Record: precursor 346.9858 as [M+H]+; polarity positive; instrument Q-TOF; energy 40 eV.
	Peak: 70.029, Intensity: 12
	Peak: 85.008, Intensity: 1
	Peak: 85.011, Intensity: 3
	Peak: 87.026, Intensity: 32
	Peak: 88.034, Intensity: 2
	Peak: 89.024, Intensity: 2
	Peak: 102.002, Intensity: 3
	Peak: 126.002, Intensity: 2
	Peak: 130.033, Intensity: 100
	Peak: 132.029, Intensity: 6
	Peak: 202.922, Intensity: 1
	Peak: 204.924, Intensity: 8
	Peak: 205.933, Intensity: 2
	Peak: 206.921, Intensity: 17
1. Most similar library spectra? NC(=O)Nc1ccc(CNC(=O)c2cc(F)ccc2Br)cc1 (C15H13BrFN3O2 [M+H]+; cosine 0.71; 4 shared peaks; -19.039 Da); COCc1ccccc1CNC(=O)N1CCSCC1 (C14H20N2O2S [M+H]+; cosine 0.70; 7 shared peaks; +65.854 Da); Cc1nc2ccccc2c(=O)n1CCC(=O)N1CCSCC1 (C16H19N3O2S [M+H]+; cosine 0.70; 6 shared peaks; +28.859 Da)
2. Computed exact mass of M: 345.9787
3. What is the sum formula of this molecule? C12H12BrFN2O2S
4. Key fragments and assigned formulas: 87.026 C4H7S+, 85.011 C4H5S+, 70.029 C3H4NO+
5. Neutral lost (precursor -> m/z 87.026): C8H6BrFN2O2
6. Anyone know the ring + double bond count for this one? 7
7. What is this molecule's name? N-(5-bromo-2-fluorophenyl)-2-oxo-2-(thiomorpholin-4-yl)acetamide
8. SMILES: O=C(Nc1cc(Br)ccc1F)C(=O)N1CCSCC1
